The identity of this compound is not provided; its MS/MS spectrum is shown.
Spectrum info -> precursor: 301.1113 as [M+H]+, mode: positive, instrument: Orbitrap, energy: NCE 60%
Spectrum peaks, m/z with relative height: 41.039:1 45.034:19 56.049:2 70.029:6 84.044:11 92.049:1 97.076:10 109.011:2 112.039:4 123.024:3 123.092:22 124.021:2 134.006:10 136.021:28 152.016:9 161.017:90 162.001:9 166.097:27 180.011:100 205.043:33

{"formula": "C15H16N4OS", "smiles": "Cc1cc(C)n(CCNC(=O)c2nc3ccccc3s2)n1"}
